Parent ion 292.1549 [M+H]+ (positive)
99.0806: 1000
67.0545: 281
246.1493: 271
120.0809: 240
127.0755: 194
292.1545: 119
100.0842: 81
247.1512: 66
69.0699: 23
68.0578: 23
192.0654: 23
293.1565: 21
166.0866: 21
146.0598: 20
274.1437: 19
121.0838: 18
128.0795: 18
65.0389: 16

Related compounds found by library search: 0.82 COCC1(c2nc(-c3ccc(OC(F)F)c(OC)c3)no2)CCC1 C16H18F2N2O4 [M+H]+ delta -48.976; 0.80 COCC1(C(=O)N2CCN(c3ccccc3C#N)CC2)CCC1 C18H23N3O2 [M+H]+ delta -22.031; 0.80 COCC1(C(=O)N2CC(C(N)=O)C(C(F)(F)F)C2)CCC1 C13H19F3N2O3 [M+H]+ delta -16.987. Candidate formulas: C16H21NO4 (+1.9 ppm), C13H22FNO5 (-2.0 ppm), C17H17N5 (-2.7 ppm), C10H22N5O3P (+5.5 ppm), C14H18FN5O (-6.6 ppm); 17 CHNOPSFCl formulas within 10 ppm. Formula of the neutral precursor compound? C16H21NO4. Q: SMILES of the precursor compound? COCC1(C(=O)NC(Cc2ccccc2)C(=O)O)CCC1. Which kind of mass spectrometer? Bruker timsTOF Pro 2. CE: 20 eV. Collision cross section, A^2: 164.1.
